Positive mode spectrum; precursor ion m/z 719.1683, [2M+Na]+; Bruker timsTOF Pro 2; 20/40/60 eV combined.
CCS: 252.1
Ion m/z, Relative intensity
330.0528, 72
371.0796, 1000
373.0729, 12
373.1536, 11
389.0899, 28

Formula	C15H16N4O4S
